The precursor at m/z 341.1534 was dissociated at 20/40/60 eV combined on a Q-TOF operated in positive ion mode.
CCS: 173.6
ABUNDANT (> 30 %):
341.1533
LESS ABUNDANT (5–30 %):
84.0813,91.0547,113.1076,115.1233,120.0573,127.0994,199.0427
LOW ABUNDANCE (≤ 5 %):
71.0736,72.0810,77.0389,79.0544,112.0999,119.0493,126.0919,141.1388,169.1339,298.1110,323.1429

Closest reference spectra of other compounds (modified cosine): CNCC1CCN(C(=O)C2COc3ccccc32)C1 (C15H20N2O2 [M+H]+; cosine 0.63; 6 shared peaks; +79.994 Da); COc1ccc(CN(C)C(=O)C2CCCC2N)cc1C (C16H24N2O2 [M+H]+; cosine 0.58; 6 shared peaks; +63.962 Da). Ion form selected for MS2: [M+H]+. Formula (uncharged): C16H24N2O4S. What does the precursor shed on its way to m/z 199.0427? C7H14N2O. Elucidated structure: CCN1CCN(C(=O)C(C)Oc2ccc(S(C)(=O)=O)cc2)CC1.
